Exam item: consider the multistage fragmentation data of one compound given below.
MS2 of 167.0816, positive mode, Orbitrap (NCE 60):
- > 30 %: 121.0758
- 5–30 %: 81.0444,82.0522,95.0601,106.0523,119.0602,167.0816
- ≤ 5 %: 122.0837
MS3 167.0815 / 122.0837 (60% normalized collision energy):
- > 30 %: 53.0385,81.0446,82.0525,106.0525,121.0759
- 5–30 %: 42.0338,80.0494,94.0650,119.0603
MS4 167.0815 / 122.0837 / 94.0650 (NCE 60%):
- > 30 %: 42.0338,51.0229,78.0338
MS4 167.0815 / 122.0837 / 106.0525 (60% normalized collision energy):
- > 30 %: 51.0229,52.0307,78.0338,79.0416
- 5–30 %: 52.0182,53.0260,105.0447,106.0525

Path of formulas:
C8H11N2O2+, minus CHO2 gives C7H10N2+, minus CH2N gives C6H8N+
C8H11N2O2+, minus CHO2 gives C7H10N2+, minus CH4 gives C6H6N2+
{"adduct": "[M+H]+", "formula": "C8H10N2O2", "smiles": "O=C(O)C1CCn2ccnc2C1"}
